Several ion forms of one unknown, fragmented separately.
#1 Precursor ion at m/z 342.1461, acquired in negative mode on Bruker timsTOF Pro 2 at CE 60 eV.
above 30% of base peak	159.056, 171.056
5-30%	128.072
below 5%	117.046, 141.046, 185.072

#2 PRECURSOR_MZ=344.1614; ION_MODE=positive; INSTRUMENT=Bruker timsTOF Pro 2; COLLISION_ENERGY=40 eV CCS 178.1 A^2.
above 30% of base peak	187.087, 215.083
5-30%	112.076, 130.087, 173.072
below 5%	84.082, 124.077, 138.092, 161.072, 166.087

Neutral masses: 343.1534 from 342.1461 as [M-H]-, 343.1541 from 344.1614 as [M+H]+.
Q: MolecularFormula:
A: C18H21N3O4
Q: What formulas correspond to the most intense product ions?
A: from the [M+H]+ precursor, 215.083 C12H11N2O2+, 187.087 C11H11N2O+, 173.072 C10H9N2O+, 130.087 C6H12NO2+, 112.076 C6H10NO+
Q: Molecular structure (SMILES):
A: O=C(O)C1CCCN(C(=O)CCCc2nc3ccccc3c(=O)[nH]2)C1
Q: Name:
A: 1-[4-(4-oxo-3,4-dihydroquinazolin-2-yl)butanoyl]piperidine-3-carboxylic acid
